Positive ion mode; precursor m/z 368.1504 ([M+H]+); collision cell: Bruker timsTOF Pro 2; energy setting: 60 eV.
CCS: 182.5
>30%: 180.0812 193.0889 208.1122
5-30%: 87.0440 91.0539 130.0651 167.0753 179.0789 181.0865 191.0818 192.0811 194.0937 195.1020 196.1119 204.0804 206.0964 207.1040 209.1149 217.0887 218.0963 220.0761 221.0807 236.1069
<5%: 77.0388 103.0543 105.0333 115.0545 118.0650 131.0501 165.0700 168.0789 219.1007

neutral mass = 367.1420
precursor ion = C21H22NO5+
fragments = 208.1122 C15H14N+, 206.0964 C15H12N+, 193.0889 C14H11N+, 180.0812 C13H10N+, 87.0440 C4H7O2+
diagnostic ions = 91.0539 = benzyl/tropylium
formula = C21H21NO5
rdbe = 12
groups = ester, amide, benzene ring
smiles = O=C(OCC(=O)N1c2ccccc2CCc2ccccc21)C1COCCO1
